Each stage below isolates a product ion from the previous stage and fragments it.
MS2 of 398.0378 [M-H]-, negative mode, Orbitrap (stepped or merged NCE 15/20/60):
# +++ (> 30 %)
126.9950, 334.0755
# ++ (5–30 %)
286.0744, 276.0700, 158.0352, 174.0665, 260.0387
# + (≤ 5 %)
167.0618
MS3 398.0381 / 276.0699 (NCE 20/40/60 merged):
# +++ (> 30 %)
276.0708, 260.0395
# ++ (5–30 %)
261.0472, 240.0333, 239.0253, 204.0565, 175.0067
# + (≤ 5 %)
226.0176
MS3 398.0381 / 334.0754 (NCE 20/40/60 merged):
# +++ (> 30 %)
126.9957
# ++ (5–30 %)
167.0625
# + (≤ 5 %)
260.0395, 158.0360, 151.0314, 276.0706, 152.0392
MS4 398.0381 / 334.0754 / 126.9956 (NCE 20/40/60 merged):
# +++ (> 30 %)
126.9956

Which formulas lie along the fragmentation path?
C16H14ClFN3O4S-, minus O2S gives C16H14ClFN3O2-, minus C10H10FN3O gives C6H4ClO-
Formula:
C16H15ClFN3O4S
Structure, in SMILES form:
CN1c2cc(F)c(NC(=O)COc3ccc(Cl)cc3)cc2N(C)S1(=O)=O
